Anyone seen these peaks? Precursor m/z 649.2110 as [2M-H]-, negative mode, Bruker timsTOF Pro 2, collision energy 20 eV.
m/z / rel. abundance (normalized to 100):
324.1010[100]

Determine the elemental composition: C16H20ClNO4. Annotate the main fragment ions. 324.1010 C16H19ClNO4-.
